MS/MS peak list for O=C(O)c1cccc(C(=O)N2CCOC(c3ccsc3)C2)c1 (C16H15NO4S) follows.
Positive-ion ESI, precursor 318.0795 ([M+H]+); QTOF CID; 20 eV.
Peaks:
strong (>30%): 149.024 193.050 318.080
medium (5-30%): 152.053 192.066 300.069
weak (<5%): 72.045 135.027
CCS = 175.4
